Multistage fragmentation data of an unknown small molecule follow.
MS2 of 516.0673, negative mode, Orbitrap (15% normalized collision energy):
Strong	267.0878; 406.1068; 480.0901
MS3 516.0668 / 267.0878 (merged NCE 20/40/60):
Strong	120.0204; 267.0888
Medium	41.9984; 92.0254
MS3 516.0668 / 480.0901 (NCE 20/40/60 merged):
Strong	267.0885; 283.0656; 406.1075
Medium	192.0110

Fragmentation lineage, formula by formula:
C23H20Cl2N5O3S-, minus ClH gives C23H19ClN5O3S-
ADDUCT	[M+Cl]-
FORMULA	C23H20ClN5O3S
SMILES	COc1ccc(NC(=O)CSc2nc3nccnc3c(=O)n2Cc2ccc(C)cc2)cc1Cl
